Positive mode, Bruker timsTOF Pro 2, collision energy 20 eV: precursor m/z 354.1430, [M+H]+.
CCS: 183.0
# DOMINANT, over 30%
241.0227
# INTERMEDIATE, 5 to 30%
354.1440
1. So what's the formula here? C17H18F3N3O2
2. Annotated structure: CC(C)CN(C(=O)c1ccc(-c2noc(C(F)(F)F)n2)cc1)C1CC1
